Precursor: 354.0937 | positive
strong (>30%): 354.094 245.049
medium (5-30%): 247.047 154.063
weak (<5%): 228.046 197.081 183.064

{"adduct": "[M+Na]+", "candidate_formulas": "C18H18FNO2S (+0.8 ppm), C10H22FN3O4S2 (+2.7 ppm), C13H13N7O4 (+4.8 ppm), C18H21NOS2 (-6.0 ppm), C11H18F4N3O2P (-8.4 ppm); 61 CHNOPSFCl formulas within 10 ppm", "formula": "C18H18FNO2S", "smiles": "O=C(CS(=O)Cc1ccc(F)cc1)N1CCc2ccccc2C1", "instrument": "Bruker timsTOF Pro 2", "collision_energy": "20/40/60 eV combined", "ccs": "185.5"}
